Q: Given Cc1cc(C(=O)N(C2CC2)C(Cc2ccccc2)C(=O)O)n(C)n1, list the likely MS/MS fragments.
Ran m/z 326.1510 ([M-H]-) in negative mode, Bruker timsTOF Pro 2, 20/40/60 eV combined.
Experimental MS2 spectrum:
# S (> 30 %)
91.0561, 95.0619, 147.0454, 178.0987, 186.0924, 191.1067, 242.1303, 282.1611, 326.1525
# M (5–30 %)
103.0559, 117.0360, 164.1189
CCS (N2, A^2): 177.4
